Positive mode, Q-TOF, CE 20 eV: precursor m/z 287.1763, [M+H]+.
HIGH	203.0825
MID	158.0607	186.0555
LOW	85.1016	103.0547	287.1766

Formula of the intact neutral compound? C17H22N2O2
Elucidated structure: CCC(C)(CC)NC(=O)Cc1coc(-c2ccccc2)n1
